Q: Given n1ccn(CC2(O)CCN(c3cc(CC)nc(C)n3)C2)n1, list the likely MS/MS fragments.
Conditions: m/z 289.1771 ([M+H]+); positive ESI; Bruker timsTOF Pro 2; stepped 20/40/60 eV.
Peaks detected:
# LESS ABUNDANT
107.061 / 122.084 / 150.103 / 164.119 / 220.145 / 261.172
# ABUNDANT
204.150 / 289.178
